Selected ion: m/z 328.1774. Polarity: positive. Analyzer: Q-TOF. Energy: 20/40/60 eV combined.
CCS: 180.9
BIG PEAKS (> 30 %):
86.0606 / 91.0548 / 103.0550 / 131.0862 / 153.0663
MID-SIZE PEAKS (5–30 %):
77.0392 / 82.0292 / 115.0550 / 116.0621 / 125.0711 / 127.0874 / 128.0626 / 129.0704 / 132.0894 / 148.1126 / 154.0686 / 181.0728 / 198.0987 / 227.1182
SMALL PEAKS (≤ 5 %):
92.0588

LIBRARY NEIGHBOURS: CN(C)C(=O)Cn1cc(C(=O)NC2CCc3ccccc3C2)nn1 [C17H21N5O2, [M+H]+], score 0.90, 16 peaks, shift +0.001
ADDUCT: [M+H]+
FORMULA: C17H21N5O2
PRECURSOR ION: C17H22N5O2+
SMILES: CN(C)C(=O)Cn1cc(C(=O)NCC2(c3ccccc3)CC2)nn1
